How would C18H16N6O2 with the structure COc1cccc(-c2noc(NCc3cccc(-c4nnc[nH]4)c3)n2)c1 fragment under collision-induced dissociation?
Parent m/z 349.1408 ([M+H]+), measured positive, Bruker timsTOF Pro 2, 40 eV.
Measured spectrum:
201.0776 (30); 158.0719 (100) = C9H8N3+; 149.0717 (57) = C8H9N2O+; 131.0619 (5) = C8H7N2+; 130.0654 (5); 107.0497 (28) = C7H7O+; 92.0261 (7); 77.0389 (16) = C6H5+
Ion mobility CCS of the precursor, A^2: 179.8
